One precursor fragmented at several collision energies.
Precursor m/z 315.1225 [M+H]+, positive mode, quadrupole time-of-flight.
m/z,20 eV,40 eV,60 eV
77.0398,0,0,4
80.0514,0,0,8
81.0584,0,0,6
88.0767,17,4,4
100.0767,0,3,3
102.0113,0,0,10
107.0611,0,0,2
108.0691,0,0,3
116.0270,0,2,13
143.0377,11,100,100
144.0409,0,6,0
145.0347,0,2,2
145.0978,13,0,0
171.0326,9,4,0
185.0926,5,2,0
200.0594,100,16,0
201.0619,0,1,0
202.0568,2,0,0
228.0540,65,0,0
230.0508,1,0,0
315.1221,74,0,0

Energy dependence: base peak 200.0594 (C8H11ClN3O+) at low CE -> 143.0377 (C6H8ClN2+) at high CE.
Q: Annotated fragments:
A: 228.0540 C9H11ClN3O2+; 200.0594 C8H11ClN3O+; 145.0978 C6H13N2O2+; 143.0377 C6H8ClN2+; 88.0767 C4H10NO+
Q: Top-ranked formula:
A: C13H19ClN4O3
Q: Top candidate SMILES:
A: Cc1nn(CC(=O)NCC(=O)N2CCOCC2)c(C)c1Cl
